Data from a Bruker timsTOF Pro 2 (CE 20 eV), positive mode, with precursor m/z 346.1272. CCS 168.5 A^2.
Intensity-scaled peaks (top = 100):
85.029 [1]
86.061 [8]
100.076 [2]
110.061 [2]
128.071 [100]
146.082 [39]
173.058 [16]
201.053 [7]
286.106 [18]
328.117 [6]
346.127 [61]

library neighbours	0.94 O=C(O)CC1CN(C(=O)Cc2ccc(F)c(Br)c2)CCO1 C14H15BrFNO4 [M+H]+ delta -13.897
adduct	[M+H]+
candidate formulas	C16H18F3NO4 (+3.3 ppm), C9H21FN5O6P (-4.1 ppm), C14H16ClN9 (-5.2 ppm); 67 CHNOPSFCl formulas within 10 ppm
formula	C16H18F3NO4
precursor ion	C16H19F3NO4+
fragments	328.117 C16H17F3NO3+; 286.106 C14H15F3NO2+; 201.053 C10H8F3O+; 173.058 C9H8F3+; 146.082 C6H12NO3+; 128.071 C6H10NO2+; 86.061 C4H8NO+
neutral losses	H2O (water) to 328.117; C2H4O2 (acetic acid) to 286.106
groups	carboxylic acid, amide, benzene ring, morpholine, trifluoromethyl
smiles	O=C(O)CC1CN(C(=O)CCc2ccc(C(F)(F)F)cc2)CCO1
